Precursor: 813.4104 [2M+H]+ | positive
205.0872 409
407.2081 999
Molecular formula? C23H26N4O3. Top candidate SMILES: O=C(c1cccc(OCC2CCCO2)c1)N1CCCC(c2nnc3ccccn23)C1. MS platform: Bruker timsTOF Pro 2. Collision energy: 60 eV. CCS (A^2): 277.1.
